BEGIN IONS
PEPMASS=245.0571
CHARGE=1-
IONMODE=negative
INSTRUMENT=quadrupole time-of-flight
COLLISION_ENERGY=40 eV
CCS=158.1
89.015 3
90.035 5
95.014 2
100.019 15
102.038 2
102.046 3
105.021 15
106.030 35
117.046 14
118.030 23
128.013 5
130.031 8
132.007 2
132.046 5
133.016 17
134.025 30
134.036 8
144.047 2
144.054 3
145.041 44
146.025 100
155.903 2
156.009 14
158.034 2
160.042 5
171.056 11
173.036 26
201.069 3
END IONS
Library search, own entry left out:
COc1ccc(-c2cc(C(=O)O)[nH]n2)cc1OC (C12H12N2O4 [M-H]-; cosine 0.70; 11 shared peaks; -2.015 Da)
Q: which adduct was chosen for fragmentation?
[M-H]-
Formula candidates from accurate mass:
C12H10N2O4 (+1.3 ppm), C9H14ClF3O2 (+3.8 ppm), C7H11ClN6O2 (+4.8 ppm), C10H15FN2S2 (-6.9 ppm); 25 CHNOPSFCl formulas within 10 ppm
Based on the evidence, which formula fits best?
C12H10N2O4
Any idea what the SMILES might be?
O=C(O)c1cc(-c2ccc3c(c2)OCCO3)[nH]n1
